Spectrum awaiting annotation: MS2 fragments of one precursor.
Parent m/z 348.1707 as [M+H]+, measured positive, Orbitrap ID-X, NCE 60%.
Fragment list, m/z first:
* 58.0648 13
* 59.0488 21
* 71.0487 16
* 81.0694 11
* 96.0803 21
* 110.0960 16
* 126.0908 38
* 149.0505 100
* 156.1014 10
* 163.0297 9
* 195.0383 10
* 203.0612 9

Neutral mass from [M+H]+: 348.1707 - 1.0073 = 347.1634 Da.
formula_candidates=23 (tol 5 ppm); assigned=C18H22FN3O3; error=-3.2 ppm; rdbe=9
Subformula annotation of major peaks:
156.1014 C8H14NO2+, loss of C10H9FN2O
149.0505 C8H6FN2+, loss of C10H17NO3
126.0908 C7H12NO+, loss of C11H11FN2O2
110.0960 C7H12N+, loss of C11H11FN2O3
96.0803 C6H10N+, loss of C12H13FN2O3
81.0694 C6H9+, loss of C12H14FN3O3
71.0487 C4H7O+, loss of C14H16FN3O2
59.0488 C3H7O+, loss of C15H16FN3O2
58.0648 C3H8N+, loss of C15H15FN2O3
Assign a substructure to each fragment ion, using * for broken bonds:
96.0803 *CC1CCCN(*)C1
59.0488 *COCC
Best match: o1nc(-c2ccccc2F)nc1CC1CCCN(C(=O)COCC)C1 [C18H22FN3O3]
